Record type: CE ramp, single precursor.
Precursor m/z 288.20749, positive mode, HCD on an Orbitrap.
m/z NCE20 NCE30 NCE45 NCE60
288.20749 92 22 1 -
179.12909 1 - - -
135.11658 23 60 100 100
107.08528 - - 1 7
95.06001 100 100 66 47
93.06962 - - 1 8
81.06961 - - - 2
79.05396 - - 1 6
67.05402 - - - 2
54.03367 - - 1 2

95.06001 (C5H7N2+) is most intense at low collision energy but is overtaken by 135.11658 (C10H15+) at high collision energy.
1. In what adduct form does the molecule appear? [M+H]+
2. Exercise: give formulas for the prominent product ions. 135.11658 C10H15+; 95.06001 C5H7N2+
3. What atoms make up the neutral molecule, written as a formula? C17H25N3O
4. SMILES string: CN(Cc1nccn1C)C(=O)C12CC3CC(CC(C3)C1)C2
